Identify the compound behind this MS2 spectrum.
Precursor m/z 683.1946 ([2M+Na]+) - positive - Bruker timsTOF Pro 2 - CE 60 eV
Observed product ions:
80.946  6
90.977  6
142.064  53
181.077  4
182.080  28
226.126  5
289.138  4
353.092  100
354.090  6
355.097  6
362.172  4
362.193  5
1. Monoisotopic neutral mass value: 330.1038
2. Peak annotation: 142.064 C8H9NNa+
3. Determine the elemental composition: C17H18N2O3S
4. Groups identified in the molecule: methoxy; aniline nitrogen; nitrile; sulfonamide; benzene ring
5. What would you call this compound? N-(2-cyanoethyl)-2-methoxy-N-(3-methylphenyl)benzene-1-sulfonamide
6. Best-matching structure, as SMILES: COc1ccccc1S(=O)(=O)N(CCC#N)c1cccc(C)c1
